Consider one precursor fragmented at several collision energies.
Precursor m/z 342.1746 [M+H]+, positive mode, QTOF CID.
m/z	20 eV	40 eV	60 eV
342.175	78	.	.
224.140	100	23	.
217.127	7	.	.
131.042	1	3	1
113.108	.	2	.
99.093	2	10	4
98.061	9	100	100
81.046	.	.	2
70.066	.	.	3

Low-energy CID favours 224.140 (C11H18N3O2+), whereas high-energy CID favours 98.061 (C5H8NO+).
Best-fit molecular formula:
C15H21F2N5O2
What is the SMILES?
CN1C(=O)CCC1C(=O)N1CCN(Cc2nccn2C(F)F)CC1
